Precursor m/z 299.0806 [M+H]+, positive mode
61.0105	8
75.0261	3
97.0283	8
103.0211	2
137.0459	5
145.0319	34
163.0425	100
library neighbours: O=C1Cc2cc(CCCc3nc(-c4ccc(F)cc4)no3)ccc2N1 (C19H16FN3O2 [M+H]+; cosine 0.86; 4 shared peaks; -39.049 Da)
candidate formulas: C11H14N4O4S (-0.8 ppm), C6H14F4N4O3S (+3.5 ppm), C10H18O8S (+3.6 ppm); 26 CHNOPSFCl formulas within 5 ppm
formula: C11H14N4O4S
fragments: 163.0425 C6H11O3S+; 145.0319 C6H9O2S+; 137.0459 C5H5N4O+; 97.0283 C5H5O2+; 61.0105 C2H5S+
smiles: CSCC1OC(n2cnc3c(=O)nc[nH]c32)C(O)C1O
name: 5'-Methylthioinosine
instrument: Orbitrap ID-X
collision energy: NCE 15%
